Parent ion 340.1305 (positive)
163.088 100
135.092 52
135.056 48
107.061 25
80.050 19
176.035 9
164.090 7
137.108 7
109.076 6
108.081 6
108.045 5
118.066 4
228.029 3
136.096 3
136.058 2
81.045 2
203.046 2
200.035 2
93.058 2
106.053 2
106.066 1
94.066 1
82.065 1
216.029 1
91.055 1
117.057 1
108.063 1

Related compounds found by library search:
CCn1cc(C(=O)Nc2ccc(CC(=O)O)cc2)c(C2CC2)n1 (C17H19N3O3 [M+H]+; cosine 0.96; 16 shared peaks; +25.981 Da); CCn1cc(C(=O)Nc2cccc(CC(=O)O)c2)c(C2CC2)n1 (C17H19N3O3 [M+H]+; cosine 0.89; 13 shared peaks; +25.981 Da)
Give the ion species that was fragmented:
[M+H]+
Molecular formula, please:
C18H17N3O4
Major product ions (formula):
163.088 C9H11N2O+; 135.092 C8H11N2+; 135.056 C7H7N2O+
SMILES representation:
CCn1cc(C(=O)Nc2ccc3oc(C(=O)O)cc3c2)c(C2CC2)n1
MS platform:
Bruker timsTOF Pro 2
Energy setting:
40 eV
